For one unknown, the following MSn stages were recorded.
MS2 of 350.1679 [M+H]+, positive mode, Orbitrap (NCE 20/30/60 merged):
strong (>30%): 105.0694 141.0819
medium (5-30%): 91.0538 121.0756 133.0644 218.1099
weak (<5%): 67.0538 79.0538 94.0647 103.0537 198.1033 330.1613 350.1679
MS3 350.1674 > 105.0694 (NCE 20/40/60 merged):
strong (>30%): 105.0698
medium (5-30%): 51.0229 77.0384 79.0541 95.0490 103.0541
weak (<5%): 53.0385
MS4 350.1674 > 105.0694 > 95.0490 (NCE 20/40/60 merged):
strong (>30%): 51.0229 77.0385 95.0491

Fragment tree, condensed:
C18H22F2N3O2+ -(C10H13F2N3O2)-> C8H9+
1. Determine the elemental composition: C18H21F2N3O2
2. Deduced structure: N(Cc1nc(C2CCC(F)(F)CC2)no1)C(=O)CCc1ccccc1
